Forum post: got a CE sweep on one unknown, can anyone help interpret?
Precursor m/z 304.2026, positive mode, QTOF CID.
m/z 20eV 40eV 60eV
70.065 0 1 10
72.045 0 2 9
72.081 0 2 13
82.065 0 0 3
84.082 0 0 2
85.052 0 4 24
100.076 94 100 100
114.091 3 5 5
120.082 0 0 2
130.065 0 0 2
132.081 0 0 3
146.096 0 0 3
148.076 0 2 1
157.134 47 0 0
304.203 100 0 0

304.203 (C17H26N3O2+) rules the low-energy spectrum, and 100.076 (C5H10NO+) rules the high-energy one.
adduct: [M+H]+
fragments: 157.134 C8H17N2O+, 100.076 C5H10NO+, 85.052 C4H7NO+, 72.081 C4H10N+
formula: C17H25N3O2
smiles: C1(CNC(C)C(=O)N2CCc3ccccc32)CN(C)CCO1
